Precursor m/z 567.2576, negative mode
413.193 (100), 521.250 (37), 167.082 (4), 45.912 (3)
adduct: [M+HCOO]-
candidate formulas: C27H34N6O5 (+0.6 ppm), C16H37ClF2N10O5 (-2.1 ppm), C21H44F2N2O6S2 (-2.8 ppm); 140 CHNOPSFCl formulas within 5 ppm
formula: C27H34N6O5
fragments: 521.250 C27H33N6O5-, 413.193 C20H25N6O4-, 167.082 C8H11N2O2-
smiles: CC(C)(C)NC(=O)C1CN(c2nc(N)c3cc(OC)c(OC)cc3n2)CCN1C(=O)OCc1ccccc1
instrument: Orbitrap ID-X
collision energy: NCE 20
